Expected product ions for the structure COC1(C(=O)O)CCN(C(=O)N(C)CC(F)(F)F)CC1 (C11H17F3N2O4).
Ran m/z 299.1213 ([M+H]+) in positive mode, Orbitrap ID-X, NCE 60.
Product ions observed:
90.0346 (1.00)
140.0314 (0.58)
83.0487 (0.17)
110.0596 (0.15)
55.0539 (0.12)
82.0648 (0.08)
80.0491 (0.06)
42.0336 (0.04)
